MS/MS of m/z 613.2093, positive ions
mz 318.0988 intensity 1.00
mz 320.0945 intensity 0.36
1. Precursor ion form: [2M+Na]+
2. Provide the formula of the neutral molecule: C14H18ClN3O2
3. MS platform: Bruker timsTOF Pro 2
4. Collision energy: 40 eV
5. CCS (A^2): 250.6
